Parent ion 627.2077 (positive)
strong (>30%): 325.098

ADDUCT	[2M+Na]+
FORMULA	C16H18N2O2S
FRAGMENTS	325.098 C16H18N2NaO2S+
INSTRUMENT	Bruker timsTOF Pro 2
COLLISION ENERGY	40 eV
CCS	247.8
